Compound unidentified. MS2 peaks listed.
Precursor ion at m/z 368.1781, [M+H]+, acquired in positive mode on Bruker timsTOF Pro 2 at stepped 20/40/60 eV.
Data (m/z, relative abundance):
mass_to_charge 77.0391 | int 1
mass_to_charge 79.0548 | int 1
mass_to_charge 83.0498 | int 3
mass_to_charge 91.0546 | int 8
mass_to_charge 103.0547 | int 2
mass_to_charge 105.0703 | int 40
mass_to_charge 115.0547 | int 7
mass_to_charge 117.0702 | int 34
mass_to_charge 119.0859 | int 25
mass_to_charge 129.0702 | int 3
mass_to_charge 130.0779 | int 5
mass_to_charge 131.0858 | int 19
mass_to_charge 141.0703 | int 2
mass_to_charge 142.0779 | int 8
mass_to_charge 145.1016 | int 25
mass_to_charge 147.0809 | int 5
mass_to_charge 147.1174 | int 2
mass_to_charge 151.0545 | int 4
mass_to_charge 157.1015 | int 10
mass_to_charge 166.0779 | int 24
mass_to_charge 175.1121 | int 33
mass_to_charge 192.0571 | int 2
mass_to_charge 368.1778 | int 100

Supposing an [M+H]+ ion, M works out to 368.1781 - 1.0073 = 367.1708 Da.
formula_candidates=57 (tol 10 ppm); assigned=C21H22FN3O2; error=+3.3 ppm; rdbe=12
Explaining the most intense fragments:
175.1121 C12H15O+, loss of C9H8FN3O
166.0779 C8H9FN3+, loss of C13H14O2
145.1016 C11H13+, loss of C10H10FN3O2
131.0858 C10H11+, loss of C11H12FN3O2
119.0859 C9H11+, loss of C12H12FN3O2
117.0702 C9H9+, loss of C12H14FN3O2
105.0703 C8H9+, loss of C13H14FN3O2
Which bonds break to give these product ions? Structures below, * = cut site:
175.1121 *C1(c2ccc(C)cc2)CCOCC1
166.0779 *Nc1nc2cc(F)ccc2n1C
Solution: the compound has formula C21H22FN3O2 and SMILES c12cc(F)ccc1n(C)c(NC(=O)C1(c3ccc(C)cc3)CCOCC1)n2.
